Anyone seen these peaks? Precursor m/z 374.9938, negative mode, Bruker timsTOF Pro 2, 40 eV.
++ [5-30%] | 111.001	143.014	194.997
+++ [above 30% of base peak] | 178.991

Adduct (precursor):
[M-H]-
Identify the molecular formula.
C17H10Cl2N2O4
Which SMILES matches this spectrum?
C(=O)(Nc1cc(C(N)=O)ccc1Cl)c1cc(=O)c2cc(Cl)ccc2o1
Name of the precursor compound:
N-(5-carbamoyl-2-chlorophenyl)-6-chloro-4-oxo-4H-chromene-2-carboxamide
